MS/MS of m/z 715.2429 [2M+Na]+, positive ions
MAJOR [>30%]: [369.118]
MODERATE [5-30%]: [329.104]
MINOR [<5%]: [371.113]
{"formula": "C14H20F2N4O2S", "precursor_ion": "C28H40F4N8NaO4S2+", "instrument": "Bruker timsTOF Pro 2", "collision_energy": "60 eV", "ccs": "249.0"}
